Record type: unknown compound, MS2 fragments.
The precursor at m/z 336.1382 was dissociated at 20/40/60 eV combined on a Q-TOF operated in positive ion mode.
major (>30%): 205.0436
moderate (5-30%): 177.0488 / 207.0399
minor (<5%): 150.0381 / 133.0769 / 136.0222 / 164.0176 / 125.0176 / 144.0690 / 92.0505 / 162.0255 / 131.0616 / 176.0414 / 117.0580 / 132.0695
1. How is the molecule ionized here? [M+H]+
2. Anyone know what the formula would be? C16H21N3O3S
3. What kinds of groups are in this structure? ester; amide; thiazole
4. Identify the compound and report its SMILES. c1(C)c(C(=O)NCCC(=O)OC(C)C)cc(C)n1-c1nccs1
